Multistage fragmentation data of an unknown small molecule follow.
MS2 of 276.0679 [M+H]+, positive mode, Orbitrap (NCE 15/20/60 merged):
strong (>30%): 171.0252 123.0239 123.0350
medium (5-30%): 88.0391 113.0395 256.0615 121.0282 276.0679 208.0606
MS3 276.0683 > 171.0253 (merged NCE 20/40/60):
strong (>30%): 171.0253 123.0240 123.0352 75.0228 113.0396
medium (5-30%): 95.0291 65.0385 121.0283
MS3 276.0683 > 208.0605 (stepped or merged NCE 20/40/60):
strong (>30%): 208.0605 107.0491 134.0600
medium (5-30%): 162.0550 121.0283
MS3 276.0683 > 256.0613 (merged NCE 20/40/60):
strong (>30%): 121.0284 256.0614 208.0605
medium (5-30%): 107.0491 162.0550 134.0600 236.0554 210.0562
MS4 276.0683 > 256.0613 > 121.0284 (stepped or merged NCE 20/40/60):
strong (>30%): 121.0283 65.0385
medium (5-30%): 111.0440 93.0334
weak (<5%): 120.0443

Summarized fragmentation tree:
C11H12F2NO5+ -(C3H7NO3)-> C8H5F2O2+
C11H12F2NO5+ -(CH2F2O)-> C10H10NO4+
C11H12F2NO5+ -(FH)-> C11H11FNO5+ -(C4H6FNO3)-> C7H5O2+
FORMULA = C11H11F2NO5
SMILES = O=C(NC(CO)C(=O)O)c1ccccc1OC(F)F
